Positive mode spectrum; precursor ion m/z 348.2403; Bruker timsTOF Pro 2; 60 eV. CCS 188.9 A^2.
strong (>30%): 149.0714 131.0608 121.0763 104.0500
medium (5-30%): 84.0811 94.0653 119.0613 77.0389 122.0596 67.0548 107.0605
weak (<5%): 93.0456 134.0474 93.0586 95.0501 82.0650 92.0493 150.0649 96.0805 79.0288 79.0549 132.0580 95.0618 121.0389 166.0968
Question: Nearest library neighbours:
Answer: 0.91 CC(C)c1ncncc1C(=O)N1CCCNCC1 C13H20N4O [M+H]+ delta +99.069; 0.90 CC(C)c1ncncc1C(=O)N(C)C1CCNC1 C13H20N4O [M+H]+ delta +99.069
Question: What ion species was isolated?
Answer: [M+H]+
Question: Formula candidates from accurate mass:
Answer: C15H30FN5O3 (-0.7 ppm), C18H29N5O2 (+2.6 ppm), C15H30F5N3 (-8.5 ppm); 13 CHNOPSFCl formulas within 10 ppm
Question: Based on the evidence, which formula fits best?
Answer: C18H29N5O2
Question: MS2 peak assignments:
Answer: 149.0714 C8H9N2O+; 131.0608 C8H7N2+; 122.0596 C7H8NO+; 121.0763 C7H9N2+; 119.0613 C7H7N2+; 104.0500 C7H6N+; 94.0653 C6H8N+; 84.0811 C5H10N+
Question: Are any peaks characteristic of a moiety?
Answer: 84.0811 = tetrahydropyridinium (piperidine type)
Question: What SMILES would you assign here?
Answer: CC(C)c1ncncc1C(=O)NC1CCN(C(=O)NC(C)(C)C)CC1
